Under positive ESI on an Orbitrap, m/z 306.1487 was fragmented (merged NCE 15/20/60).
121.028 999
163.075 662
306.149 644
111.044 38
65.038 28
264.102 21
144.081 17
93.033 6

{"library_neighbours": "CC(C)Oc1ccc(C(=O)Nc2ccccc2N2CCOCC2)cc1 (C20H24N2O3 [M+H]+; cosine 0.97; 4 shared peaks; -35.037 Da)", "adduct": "[M+H]+", "neutral_mass": "305.1416", "formula": "C20H19NO2", "groups": "amide, benzene ring", "smiles": "CC(C)Oc1ccc(C(=O)Nc2ccc3ccccc3c2)cc1"}
